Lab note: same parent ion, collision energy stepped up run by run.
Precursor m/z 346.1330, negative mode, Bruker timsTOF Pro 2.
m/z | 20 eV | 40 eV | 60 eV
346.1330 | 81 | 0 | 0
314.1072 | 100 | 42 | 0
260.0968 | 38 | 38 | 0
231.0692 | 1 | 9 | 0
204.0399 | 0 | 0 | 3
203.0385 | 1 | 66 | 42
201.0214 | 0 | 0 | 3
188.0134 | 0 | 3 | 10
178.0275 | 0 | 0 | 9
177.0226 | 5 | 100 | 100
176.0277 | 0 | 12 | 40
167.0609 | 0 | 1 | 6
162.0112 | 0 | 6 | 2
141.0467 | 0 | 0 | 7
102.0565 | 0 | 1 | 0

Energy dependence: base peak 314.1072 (C17H17ClN3O-) at low CE -> 177.0226 (C9H6ClN2-) at high CE.
Question: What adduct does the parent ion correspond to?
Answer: [M-H]-
Question: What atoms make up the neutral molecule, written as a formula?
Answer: C18H22ClN3O2
Question: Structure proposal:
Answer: c12ccc(Cl)cc1nccc2NC1CCN(C(=O)CCOC)CC1
Question: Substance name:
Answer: 1-{4-[(7-chloroquinolin-4-yl)amino]piperidin-1-yl}-3-methoxypropan-1-one
